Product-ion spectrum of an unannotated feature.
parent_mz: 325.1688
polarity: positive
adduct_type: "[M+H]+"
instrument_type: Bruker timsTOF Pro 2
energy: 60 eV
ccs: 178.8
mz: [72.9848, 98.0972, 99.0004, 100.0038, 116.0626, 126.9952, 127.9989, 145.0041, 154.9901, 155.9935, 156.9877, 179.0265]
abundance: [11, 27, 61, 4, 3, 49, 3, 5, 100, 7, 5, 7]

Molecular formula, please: C17H25ClN2O2. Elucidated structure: C1CC(CNC)CN(C(=O)c2cc(Cl)ccc2OC(C)C)C1. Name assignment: ({1-[5-chloro-2-(propan-2-yloxy)benzoyl]piperidin-3-yl}methyl)(methyl)amine.
